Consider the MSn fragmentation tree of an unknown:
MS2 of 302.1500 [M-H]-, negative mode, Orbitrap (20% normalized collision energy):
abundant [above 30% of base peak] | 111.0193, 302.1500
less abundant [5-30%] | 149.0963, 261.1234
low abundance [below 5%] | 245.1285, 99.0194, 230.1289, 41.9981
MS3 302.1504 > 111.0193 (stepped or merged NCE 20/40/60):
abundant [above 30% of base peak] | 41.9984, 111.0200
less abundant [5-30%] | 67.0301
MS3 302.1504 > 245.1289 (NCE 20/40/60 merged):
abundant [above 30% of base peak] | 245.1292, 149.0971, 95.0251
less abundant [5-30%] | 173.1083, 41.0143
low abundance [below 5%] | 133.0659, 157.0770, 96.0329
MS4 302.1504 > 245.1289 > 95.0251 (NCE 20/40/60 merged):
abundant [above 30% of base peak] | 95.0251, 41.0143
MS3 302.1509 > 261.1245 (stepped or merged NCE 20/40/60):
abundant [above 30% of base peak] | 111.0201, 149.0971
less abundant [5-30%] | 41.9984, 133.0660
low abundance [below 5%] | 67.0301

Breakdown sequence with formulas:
C16H20N3O3- -(C12H17NO)-> C4H3N2O2-
C16H20N3O3- -(C2H3NO)-> C14H17N2O2-
C16H20N3O3- -(C2H3N)-> C14H17N2O3-
Chemical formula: C16H21N3O3. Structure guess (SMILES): c1(NC(=O)C(C)Oc2ccc(C(C)(C)C)cc2)nonc1C. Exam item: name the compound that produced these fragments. 2-(4-tert-butylphenoxy)-N-(4-methyl-1,2,5-oxadiazol-3-yl)propanamide.
